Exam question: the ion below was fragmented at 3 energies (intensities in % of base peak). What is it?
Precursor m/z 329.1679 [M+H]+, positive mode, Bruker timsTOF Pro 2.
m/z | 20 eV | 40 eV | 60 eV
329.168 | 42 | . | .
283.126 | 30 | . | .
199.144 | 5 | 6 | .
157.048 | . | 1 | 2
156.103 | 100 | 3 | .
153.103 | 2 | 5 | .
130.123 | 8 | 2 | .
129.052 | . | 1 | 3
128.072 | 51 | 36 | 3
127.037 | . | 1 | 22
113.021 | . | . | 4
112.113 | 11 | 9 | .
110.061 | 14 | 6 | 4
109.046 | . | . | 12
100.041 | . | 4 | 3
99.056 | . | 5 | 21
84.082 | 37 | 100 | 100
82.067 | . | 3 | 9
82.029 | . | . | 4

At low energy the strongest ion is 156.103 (C8H14NO2+), but at high energy 84.082 (C5H10N+) outgrows it.
formula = C16H22F2N2O3
smiles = CCOC1CCN(C(=O)NCCOc2ccc(F)c(F)c2)CC1
